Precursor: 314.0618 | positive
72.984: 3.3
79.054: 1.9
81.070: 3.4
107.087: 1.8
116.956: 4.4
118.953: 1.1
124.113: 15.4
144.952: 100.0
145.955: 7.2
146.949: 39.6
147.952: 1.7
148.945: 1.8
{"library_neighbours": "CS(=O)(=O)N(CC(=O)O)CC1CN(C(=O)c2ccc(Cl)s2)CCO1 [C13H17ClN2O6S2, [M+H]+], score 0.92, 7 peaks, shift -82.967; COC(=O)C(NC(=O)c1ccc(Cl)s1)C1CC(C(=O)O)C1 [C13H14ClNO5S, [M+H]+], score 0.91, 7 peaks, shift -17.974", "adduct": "[M+H]+", "neutral_mass": "313.0539", "formula": "C14H16ClNO3S", "rdbe": "7", "smiles": "O=C(O)C1CC2CCCCC2N1C(=O)c1ccc(Cl)s1", "name": "1-(5-chlorothiophene-2-carbonyl)-octahydro-1H-indole-2-carboxylic acid", "instrument": "Bruker timsTOF Pro 2", "collision_energy": "40 eV", "ccs": "166.5"}
